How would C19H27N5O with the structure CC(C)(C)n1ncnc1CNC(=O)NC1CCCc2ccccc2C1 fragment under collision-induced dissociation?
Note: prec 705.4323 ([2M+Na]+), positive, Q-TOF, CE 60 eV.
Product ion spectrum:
364.211:100 308.148:84 203.090:13 98.096:4 177.115:3 121.049:3
CCS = 271.2
